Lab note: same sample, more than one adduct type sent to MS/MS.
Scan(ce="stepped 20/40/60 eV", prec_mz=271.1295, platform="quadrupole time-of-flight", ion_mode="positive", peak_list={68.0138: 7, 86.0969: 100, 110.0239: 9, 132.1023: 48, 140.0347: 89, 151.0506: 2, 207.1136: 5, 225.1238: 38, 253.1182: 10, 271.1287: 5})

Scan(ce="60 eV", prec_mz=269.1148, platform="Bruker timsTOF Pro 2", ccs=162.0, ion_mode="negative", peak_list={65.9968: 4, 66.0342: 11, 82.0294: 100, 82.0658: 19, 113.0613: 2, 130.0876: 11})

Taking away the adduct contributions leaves 270.1222 from 271.1295 as [M+H]+, 270.1221 from 269.1148 as [M-H]-.
1. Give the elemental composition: C12H18N2O5
2. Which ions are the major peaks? from the [M-H]- precursor, 130.0876 C6H12NO2-, 82.0658 C5H8N-, 82.0294 C4H4NO-, 66.0342 C4H4N-, 65.9968 C3NO-
3. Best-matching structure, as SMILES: Cc1onc(CO)c1C(=O)NC(CC(C)C)C(=O)O
